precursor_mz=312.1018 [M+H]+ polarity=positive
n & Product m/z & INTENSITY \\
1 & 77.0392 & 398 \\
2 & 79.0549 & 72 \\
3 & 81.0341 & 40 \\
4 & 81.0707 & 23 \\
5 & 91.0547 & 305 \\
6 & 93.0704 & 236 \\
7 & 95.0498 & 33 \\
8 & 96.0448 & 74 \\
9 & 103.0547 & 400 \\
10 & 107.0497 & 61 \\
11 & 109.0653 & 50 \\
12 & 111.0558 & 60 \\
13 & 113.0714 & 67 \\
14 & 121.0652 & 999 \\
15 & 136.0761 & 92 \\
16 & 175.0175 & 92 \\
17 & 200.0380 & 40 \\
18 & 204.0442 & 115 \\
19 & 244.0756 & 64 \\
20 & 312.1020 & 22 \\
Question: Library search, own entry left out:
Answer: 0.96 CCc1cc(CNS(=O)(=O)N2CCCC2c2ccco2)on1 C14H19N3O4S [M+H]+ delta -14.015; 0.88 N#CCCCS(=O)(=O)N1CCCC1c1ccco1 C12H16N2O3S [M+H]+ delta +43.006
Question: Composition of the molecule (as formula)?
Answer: C13H17N3O4S
Question: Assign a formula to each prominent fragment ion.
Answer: 121.0652 C8H9O+; 103.0547 C8H7+; 93.0704 C7H9+; 91.0547 C7H7+; 77.0392 C6H5+
Question: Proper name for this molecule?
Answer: 2-(furan-2-yl)-N-[(3-methyl-1,2-oxazol-5-yl)methyl]pyrrolidine-1-sulfonamide
Question: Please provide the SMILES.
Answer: Cc1cc(CNS(=O)(=O)N2CCCC2c2ccco2)on1
Question: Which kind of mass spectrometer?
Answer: Bruker timsTOF Pro 2
Question: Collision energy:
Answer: stepped 20/40/60 eV
Question: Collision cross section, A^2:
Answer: 159.7
